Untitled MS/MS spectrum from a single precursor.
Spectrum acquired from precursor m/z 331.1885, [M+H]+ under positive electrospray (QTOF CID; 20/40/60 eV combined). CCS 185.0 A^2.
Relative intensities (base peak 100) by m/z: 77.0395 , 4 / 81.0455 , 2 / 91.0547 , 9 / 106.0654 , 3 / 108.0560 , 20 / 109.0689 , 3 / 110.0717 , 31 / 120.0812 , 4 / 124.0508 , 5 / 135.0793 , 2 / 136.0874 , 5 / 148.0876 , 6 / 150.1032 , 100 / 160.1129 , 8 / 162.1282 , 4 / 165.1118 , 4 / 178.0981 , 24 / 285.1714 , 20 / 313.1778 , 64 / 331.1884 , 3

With [M+H]+ as the ion type, we get M = 331.1885 - 1.0073 = 330.1812.
10 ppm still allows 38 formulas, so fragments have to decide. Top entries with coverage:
C13H23FN6O3 -1.0 ppm, 71%
C16H22N6O2 +2.4 ppm, 96%
C14H27N4O3P -2.6 ppm, 70%
C11H23ClN10 +5.0 ppm, 68%
C13H26N6O2S -7.8 ppm, 69%
Chosen: C16H22N6O2. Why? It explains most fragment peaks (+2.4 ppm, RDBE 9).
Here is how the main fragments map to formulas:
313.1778 C16H21N6O+, loss of water (H2O)
178.0981 C9H12N3O+, loss of C7H11N3O
150.1032 C8H12N3+, loss of C8H11N3O2
148.0876 C8H10N3+, loss of C8H13N3O2
136.0874 C7H10N3+, loss of C9H13N3O2
124.0508 C5H6N3O+, loss of C11H17N3O
110.0717 C5H8N3+, loss of C11H15N3O2
108.0560 C5H6N3+, loss of C11H17N3O2
Formula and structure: C16H22N6O2; Cn1ccc(N2CCCC(n3cc(CC(O)C4CC4)nn3)C2=O)n1
